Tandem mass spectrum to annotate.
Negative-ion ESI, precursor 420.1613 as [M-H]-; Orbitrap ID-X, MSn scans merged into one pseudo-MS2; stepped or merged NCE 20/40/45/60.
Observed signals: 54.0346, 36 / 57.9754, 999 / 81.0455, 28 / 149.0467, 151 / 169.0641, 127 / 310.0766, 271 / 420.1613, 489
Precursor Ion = C21H22N7OS-
Fragments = 310.0766 C15H12N5OS-, 54.0346 C3H4N-
Formula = C21H23N7OS
Rdbe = 14
Smiles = Cc1cccc(-c2nc3sc(N4CCCCC4)nn3c2NC(=O)c2ccnn2C)c1
